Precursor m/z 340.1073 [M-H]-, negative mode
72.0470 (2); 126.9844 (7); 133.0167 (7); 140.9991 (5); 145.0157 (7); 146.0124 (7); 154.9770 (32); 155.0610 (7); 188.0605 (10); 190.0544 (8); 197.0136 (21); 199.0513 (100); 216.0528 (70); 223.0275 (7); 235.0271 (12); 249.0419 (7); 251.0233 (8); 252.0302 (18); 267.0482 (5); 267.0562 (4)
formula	C15H20ClN3O4
groups	amide, alcohol, methoxy, pyridine, piperidine, aryl chloride
smiles	CNC(=O)CC1(O)CCCN(C(=O)c2cnc(OC)c(Cl)c2)C1
instrument	Bruker timsTOF Pro 2
collision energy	40 eV
ccs	178.9
